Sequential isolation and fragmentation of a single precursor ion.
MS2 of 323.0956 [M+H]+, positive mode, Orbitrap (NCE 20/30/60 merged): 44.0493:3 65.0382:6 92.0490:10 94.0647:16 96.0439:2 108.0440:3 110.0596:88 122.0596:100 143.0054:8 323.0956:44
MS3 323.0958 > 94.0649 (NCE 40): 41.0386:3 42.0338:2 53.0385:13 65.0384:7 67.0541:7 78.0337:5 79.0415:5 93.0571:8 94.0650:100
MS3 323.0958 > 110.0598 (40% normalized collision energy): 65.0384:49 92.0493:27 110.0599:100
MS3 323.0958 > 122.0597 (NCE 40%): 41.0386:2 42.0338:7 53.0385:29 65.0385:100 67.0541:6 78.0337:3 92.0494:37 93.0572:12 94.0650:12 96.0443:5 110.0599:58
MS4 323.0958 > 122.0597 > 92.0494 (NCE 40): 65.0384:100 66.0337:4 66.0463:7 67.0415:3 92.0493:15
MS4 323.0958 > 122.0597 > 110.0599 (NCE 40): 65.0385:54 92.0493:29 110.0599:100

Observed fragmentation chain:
C16H17ClFN2O2+ -(C10H9ClFNO2)-> C6H8N+
C16H17ClFN2O2+ -(C10H9ClFNO)-> C6H8NO+
C16H17ClFN2O2+ -(C9H9ClFNO)-> C7H8NO+ -(CH2O)-> C6H6N+
C16H17ClFN2O2+ -(C9H9ClFNO)-> C7H8NO+ -(C)-> C6H8NO+
{"formula": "C16H16ClFN2O2", "name": "2-(2-CHLORO-6-FLUOROPHENYL)-N-[(2-METHOXYPYRIDIN-3-YL)METHYL]-N-METHYLACETAMIDE", "smiles": "c1(CC(=O)N(C)Cc2cccnc2OC)c(F)cccc1Cl"}
